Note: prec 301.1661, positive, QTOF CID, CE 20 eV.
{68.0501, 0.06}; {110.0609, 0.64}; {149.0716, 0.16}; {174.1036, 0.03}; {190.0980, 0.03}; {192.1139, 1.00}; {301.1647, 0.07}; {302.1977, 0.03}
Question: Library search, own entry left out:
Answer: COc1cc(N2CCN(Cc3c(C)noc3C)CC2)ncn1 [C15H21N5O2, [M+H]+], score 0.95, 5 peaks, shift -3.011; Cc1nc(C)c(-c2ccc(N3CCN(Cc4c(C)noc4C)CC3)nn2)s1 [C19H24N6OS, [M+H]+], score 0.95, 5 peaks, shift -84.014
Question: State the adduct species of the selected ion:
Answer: [M+H]+
Question: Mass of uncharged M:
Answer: 300.1586
Question: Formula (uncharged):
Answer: C16H20N4O2
Question: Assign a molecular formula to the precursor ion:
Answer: C16H21N4O2+
Question: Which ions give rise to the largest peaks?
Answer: 192.1139 C10H14N3O+, 149.0716 C8H9N2O+, 110.0609 C6H8NO+
Question: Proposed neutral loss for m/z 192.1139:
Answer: C6H7NO
Question: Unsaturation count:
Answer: 9
Question: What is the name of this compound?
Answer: 1-[(3,5-dimethyl-1,2-oxazol-4-yl)methyl]-4-(pyridine-2-carbonyl)piperazine
Question: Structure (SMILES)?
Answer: C1CN(C(=O)c2ccccn2)CCN1Cc1c(C)noc1C
